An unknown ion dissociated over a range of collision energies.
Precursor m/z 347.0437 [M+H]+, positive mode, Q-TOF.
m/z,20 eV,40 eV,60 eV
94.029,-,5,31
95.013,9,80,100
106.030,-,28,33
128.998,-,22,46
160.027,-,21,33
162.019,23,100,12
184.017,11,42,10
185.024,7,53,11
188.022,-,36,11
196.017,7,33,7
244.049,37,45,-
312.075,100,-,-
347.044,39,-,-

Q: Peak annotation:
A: 312.075 C16H12N2O5+; 196.017 C9H7ClNO2+; 184.017 C8H7ClNO2+; 162.019 C8H4NO3+; 160.027 C8H4N2O2+; 128.998 C8HO2+; 106.030 C6H4NO+
Q: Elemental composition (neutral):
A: C16H11ClN2O5
Q: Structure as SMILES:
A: O=C(Nc1cc2c(cc1Cl)OCCO2)c1cc(-c2ccco2)on1
